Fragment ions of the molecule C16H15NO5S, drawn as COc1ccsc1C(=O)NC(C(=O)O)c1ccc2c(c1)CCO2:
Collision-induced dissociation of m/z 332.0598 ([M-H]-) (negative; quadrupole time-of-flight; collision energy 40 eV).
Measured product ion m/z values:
**s (above 30% of base peak)** 82.9959, 97.9835, 125.9782, 144.0458, 146.0612, 213.0380, 255.0359, 256.0440, 272.0387
**m (5-30%)** 113.0065, 245.0157, 273.0460
CCS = 182.9
